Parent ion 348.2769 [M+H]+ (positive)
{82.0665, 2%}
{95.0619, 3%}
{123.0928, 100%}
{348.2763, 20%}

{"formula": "C19H33N5O", "rdbe": "6", "smiles": "CCc1nn(C)cc1CN1CCC(NC(=O)NC2CCCCC2)CC1", "instrument": "Bruker timsTOF Pro 2", "collision_energy": "stepped 20/40/60 eV", "ccs": "192.3"}
